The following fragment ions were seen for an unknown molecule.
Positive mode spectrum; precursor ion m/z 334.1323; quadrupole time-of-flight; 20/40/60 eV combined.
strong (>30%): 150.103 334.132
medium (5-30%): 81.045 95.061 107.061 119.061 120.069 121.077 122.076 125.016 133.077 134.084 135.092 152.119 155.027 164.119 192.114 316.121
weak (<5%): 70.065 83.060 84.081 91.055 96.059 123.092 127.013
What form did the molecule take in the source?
[M+H]+
Predicted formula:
C17H20ClN3O2
Detected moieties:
amide; benzene ring; piperidine; pyrazole; aryl chloride
Title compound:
2-(3-chloro-2-methylphenoxy)-1-[3-(1H-pyrazol-5-yl)piperidin-1-yl]ethan-1-one
Connectivity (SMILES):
Cc1c(Cl)cccc1OCC(=O)N1CCCC(c2ccn[nH]2)C1
